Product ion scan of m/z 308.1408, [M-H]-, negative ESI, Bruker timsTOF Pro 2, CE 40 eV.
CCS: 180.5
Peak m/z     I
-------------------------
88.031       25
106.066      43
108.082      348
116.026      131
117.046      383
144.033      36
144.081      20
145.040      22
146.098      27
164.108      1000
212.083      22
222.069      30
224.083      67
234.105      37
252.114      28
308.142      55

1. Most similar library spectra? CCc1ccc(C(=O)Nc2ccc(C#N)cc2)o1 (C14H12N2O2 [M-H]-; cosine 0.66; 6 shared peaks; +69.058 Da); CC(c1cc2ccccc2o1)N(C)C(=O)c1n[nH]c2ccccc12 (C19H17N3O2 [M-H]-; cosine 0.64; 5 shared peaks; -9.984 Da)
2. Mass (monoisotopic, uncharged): 309.1477
3. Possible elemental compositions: C18H19N3O2 (+1.1 ppm), C12H25Cl2N5 (-2.0 ppm), C13H19F4N3O (+5.3 ppm), C13H25FNO4P (-7.9 ppm); 27 CHNOPSFCl formulas within 10 ppm
4. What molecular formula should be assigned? C18H19N3O2
5. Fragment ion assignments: 224.083 C13H10N3O-; 164.108 C10H14NO-; 117.046 C7H5N2-; 108.082 C7H10N-; 106.066 C7H8N-
6. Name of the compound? 3-[2-(5-ethylfuran-2-yl)pyrrolidine-1-carbonyl]-1H-indazole
7. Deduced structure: CCc1ccc(C2CCCN2C(=O)c2n[nH]c3ccccc23)o1
